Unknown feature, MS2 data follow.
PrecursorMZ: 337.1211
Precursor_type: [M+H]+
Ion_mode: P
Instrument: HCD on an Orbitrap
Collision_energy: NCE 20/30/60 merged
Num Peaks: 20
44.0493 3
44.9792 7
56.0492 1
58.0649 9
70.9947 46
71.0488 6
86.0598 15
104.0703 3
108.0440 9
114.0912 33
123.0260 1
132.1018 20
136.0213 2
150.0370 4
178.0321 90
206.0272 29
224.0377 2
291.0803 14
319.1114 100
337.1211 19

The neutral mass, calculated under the [M+H]+ assumption, is 337.1211 - 1.0073 = 336.1138 Da.
Against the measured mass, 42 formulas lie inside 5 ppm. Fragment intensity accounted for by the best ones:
C16H20N2O4S -1.6 ppm, 100%
C10H19F3N2O7 -1.8 ppm, 82%
C8H22ClFN6O3S -2.5 ppm, 84%
C9H17FN8O3S +2.9 ppm, 75%
C9H20N8O2S2 -3.7 ppm, 77%
Top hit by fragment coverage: C16H20N2O4S [-1.6 ppm, RDBE 8]
My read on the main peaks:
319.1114 C16H19N2O3S+, loss of water (H2O)
291.0803 C14H15N2O3S+, loss of C2H6O
206.0272 C10H8NO2S+, loss of C6H13NO2
178.0321 C9H8NOS+, loss of C7H13NO3
132.1018 C6H14NO2+, loss of C10H7NO2S
114.0912 C6H12NO+, loss of C10H9NO3S
108.0440 C6H6NO+, loss of C10H15NO3S
86.0598 C4H8NO+, loss of C12H13NO3S
58.0649 C3H8N+, loss of C13H13NO4S
Formula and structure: C16H20N2O4S; Cc1ccc(-c2nc(CC(=O)N3CCOCC3CCO)cs2)o1
